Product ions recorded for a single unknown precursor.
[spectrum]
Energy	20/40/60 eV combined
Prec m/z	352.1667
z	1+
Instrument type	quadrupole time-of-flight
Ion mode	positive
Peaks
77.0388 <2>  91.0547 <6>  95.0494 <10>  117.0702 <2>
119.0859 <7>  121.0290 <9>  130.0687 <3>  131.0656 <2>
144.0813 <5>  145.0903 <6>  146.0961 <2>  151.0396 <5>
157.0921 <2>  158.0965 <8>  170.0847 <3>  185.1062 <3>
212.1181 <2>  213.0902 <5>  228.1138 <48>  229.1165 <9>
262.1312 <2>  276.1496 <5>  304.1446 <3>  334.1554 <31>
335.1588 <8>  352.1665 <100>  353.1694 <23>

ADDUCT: [M+H]+
NEUTRAL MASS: 351.1583
PRECURSOR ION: C20H22N3O3+
FRAGMENTS: 334.1554 C20H20N3O2+, 276.1496 C18H18N3+, 228.1138 C13H14N3O+, 151.0396 C8H7O3+, 121.0290 C7H5O2+, 119.0859 C9H11+, 95.0494 C6H7O+, 91.0547 C7H7+
NEUTRAL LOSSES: H2O (water) to 334.1554
DIAGNOSTIC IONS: 77.0388 = phenyl
FORMULA: C20H21N3O3
RDBE: 12
GROUPS: amide; benzene ring; furan; pyrazole
SMILES: Cc1cc(C)c(-c2cc(NC(=O)c3occ4c3CCOC4)[nH]n2)cc1C
